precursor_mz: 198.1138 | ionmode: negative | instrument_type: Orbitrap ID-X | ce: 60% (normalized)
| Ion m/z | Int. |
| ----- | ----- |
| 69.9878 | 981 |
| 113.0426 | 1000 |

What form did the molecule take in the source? [M-H]-. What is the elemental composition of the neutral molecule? C10H17NO3.
